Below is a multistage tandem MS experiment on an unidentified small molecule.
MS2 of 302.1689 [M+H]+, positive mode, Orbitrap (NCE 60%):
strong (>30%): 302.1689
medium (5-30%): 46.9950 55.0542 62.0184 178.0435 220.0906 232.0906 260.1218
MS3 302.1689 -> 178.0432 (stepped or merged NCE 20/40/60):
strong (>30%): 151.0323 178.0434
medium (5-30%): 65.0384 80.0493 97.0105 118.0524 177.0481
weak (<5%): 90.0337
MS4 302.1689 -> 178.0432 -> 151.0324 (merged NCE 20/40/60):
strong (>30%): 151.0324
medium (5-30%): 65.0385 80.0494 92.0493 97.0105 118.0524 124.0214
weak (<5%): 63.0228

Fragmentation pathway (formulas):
C17H24N3S+ -(C9H16)-> C8H8N3S+ -(CHN)-> C7H7N2S+
Q: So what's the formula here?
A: C17H23N3S
Q: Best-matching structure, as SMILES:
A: CC1CCc2c(sc3ncnc(N4CCCCCC4)c23)C1
